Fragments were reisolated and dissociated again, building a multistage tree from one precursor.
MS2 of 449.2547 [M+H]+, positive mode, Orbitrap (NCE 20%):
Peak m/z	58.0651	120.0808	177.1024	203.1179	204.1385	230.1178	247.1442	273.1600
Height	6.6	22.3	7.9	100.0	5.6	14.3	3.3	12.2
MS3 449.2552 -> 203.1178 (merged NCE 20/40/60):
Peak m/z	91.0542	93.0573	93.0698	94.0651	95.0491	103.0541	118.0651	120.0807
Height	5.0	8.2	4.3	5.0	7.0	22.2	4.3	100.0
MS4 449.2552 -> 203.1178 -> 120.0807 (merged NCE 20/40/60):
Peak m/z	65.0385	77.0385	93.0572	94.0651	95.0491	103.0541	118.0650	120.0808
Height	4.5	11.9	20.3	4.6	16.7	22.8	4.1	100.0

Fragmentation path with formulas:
C26H33N4O3+ -(C14H18N2O2)-> C12H15N2O+ -(C4H5NO)-> C8H10N+
{"formula": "C26H32N4O3", "smiles": "CC(NC(=O)N1CC(c2ccccc2)C2COCCC21)c1ccc(NC(=O)NC2CC2)cc1"}
